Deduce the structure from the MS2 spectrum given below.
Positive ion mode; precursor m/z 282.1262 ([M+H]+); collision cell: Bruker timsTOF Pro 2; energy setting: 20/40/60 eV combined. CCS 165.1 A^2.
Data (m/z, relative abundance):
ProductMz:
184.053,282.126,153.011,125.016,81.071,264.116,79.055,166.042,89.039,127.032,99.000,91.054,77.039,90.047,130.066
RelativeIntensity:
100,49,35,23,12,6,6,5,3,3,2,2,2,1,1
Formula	C15H20ClNO2
Name	3-chloro-N-(4-hydroxycyclohexyl)-N,2-dimethylbenzamide
Smiles	Clc1cccc(C(=O)N(C)C2CCC(O)CC2)c1C
